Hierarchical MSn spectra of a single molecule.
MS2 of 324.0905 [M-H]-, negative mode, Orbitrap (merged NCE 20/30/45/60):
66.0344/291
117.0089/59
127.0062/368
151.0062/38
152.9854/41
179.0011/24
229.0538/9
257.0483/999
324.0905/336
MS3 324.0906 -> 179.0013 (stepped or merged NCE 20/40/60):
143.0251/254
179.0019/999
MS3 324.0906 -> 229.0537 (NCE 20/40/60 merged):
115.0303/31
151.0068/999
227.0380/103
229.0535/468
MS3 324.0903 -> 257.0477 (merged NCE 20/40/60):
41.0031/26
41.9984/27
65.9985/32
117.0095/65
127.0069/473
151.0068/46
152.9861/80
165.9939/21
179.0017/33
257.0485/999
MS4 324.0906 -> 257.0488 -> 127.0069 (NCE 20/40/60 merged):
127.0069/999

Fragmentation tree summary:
C18H15ClN3O- -(C10H11N)-> C8H4ClN2O-
C18H15ClN3O- -(C5H5NO)-> C13H10ClN2-
C18H15ClN3O- -(C4H5N)-> C14H10ClN2O- -(C9H6O)-> C5H4ClN2-
Formula	C18H16ClN3O
Smiles	O=C(Nc1ccc(Cl)nc1)C(Cc1ccccc1)n1cccc1
